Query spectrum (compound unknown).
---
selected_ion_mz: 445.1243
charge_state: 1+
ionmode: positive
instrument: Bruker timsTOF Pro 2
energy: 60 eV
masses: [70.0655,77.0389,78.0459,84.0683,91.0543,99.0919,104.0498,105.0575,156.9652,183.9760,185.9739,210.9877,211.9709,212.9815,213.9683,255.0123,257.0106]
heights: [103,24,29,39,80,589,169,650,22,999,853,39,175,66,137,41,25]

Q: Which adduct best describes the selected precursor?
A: [M+H]+
Q: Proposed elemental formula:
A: C21H25BrN4O2
Q: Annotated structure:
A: Cc1ccc(Br)c(CC(=O)N2CCN(CC(=O)NCc3ccccc3)CC2)n1
